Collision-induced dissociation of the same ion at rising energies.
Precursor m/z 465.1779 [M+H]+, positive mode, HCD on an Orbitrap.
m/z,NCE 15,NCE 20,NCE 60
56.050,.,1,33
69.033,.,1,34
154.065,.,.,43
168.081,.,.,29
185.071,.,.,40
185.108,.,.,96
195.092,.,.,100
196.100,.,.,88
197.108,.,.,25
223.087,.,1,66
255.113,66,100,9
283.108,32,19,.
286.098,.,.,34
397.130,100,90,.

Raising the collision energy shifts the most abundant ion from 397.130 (C23H17N4O3+) to 195.092 (C13H11N2+).
Fragments	397.130 C23H17N4O3+, 286.098 C18H12N3O+, 283.108 C16H15N2O3+, 255.113 C15H15N2O2+, 223.087 C14H11N2O+, 197.108 C13H13N2+, 196.100 C13H12N2+, 195.092 C13H11N2+
Formula	C24H24N4O6
Smiles	COC(=O)C(CC1(O)c2ccccc2N2C(=O)C(C)(C)N(O)C21)n1cnc2ccccc2c1=O
Name	Tryptoquivaline R
